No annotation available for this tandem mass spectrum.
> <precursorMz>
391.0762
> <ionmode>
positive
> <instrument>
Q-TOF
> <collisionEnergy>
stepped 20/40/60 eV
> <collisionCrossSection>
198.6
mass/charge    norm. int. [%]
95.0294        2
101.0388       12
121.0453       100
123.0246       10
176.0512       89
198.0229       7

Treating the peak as [M+H]+ leaves a neutral of 391.0762 - 1.0073 = 390.0689 Da.
214 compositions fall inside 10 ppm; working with C18H15FN2O5S (+0.9 ppm; RDBE 12).
Fragment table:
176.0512 C10H7FNO+, loss of C8H9NO4S
101.0388 C8H5+, loss of C10H11FN2O5S
Best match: Cc1ccc(S(N)(=O)=O)cc1C(=O)OCc1ncc(-c2ccc(F)cc2)o1 [C18H15FN2O5S]
